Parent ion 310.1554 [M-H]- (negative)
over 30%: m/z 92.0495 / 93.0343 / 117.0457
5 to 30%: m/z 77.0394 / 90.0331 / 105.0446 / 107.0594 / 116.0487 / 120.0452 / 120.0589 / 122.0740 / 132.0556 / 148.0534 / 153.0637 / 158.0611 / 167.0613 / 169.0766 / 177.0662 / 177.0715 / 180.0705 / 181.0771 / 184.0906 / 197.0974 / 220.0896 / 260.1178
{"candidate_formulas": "C18H21N3O2 (-2.3 ppm), C11H26N3O5P (+5.4 ppm), C16H20F3N3 (+5.6 ppm); 24 CHNOPSFCl formulas within 10 ppm", "formula": "C18H21N3O2", "fragments": "181.0771 C12H9N2-; 177.0662 C9H9N2O2-; 148.0534 C7H6N3O-; 132.0556 C7H6N3-; 122.0740 C6H8N3-; 93.0343 C6H5O-; 92.0495 C6H6N-; 77.0394 C6H5-", "rdbe": "10", "smiles": "O=C(Nc1cc(C2CC2)nn1-c1ccccc1)C1CCOCC1", "instrument": "Bruker timsTOF Pro 2", "collision_energy": "60 eV", "ccs": "182.2"}
